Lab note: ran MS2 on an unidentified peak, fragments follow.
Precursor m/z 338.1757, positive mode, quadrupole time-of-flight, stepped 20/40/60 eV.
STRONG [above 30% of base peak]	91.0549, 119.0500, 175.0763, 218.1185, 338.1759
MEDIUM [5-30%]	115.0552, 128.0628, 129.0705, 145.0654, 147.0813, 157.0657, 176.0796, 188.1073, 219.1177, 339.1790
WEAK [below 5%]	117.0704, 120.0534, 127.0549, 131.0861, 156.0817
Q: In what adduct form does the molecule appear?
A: [M+H]+
Q: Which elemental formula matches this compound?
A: C21H23NO3
Q: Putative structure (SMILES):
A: O=C(c1cccc(C2CCOC2)c1)N1CCOCC1c1ccccc1
